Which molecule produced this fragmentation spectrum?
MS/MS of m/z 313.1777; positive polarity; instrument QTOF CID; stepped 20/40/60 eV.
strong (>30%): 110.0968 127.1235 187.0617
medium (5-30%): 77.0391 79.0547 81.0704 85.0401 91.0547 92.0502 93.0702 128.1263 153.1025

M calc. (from [M+H]+): 313.1777 - 1.0073 = 312.1704 Da
Candidate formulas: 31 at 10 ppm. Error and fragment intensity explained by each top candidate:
C16H20N6O +1.8 ppm, 94%
C16H28N2S2 +3.3 ppm, 82%
C14H25N4O2P -3.5 ppm, 84%
C15H24N2O5 +6.1 ppm, 81%
Chosen: C16H20N6O. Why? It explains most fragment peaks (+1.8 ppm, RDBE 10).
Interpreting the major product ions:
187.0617 C9H7N4O+, loss of C7H14N2
153.1025 C8H13N2O+, loss of C8H8N4
127.1235 C7H15N2+, loss of C9H6N4O
110.0968 C7H12N+, loss of C9H9N5O
81.0704 C6H9+, loss of C10H12N6O
Here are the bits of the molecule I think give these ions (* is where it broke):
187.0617 *C(=O)Nc1cnn(-c2ccccc2)n1
153.1025 *C(=O)N1CC(N)C2(CCC2)C1
127.1235 *N1CC(N)C2(CCC2)C1
This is 8-amino-N-(2-phenyl-2H-1,2,3-triazol-4-yl)-6-azaspiro[3.4]octane-6-carboxamide (C16H20N6O): NC1CN(C(=O)Nc2cnn(-c3ccccc3)n2)CC12CCC2
